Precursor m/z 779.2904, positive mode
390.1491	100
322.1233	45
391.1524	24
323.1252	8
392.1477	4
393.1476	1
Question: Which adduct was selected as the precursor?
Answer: [2M+H]+
Question: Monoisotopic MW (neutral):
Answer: 389.1409
Question: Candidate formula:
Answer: C19H23N3O4S
Question: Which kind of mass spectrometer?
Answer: Bruker timsTOF Pro 2
Question: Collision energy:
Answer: 40 eV
Question: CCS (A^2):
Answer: 268.4
